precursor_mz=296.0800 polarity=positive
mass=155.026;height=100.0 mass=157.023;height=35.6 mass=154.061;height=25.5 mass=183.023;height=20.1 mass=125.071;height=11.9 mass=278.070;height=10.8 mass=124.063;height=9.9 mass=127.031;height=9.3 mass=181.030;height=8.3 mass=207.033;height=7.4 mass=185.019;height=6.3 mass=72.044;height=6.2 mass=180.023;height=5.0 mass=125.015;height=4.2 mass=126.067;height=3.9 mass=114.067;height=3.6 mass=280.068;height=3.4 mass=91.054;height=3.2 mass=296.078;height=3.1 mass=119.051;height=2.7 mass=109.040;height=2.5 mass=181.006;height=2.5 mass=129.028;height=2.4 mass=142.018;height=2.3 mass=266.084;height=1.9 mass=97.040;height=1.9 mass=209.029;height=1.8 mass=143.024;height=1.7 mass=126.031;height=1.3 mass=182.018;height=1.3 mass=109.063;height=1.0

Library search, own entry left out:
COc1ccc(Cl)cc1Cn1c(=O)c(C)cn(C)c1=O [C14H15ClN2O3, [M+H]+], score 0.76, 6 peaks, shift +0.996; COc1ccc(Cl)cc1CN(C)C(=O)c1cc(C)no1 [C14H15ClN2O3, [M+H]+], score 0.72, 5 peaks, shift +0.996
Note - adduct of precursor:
[M+H]+
Which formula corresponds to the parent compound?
C13H14ClN3O3
For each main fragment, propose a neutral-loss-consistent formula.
278.070 C13H13ClN3O2+; 183.023 C9H8ClO2+; 155.026 C8H8ClO+; 154.061 C6H8N3O2+; 127.031 C7H8Cl+
Hallmark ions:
125.015 = chlorobenzyl
Degrees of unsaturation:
8
Detected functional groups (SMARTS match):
amide, benzene ring, aryl chloride
Any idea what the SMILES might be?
CCc1nonc1NC(=O)COc1ccc(Cl)c(C)c1
MS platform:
Bruker timsTOF Pro 2
Energy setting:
20 eV
Collision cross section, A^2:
167.4
